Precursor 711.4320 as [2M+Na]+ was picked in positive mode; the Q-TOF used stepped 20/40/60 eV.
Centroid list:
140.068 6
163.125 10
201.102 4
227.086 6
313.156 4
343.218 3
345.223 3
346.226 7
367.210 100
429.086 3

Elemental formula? C19H28N4O2
What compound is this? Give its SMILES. C1CC(NC(=O)NCc2ccnc(OCC3CC3)c2)CN1CC1CC1
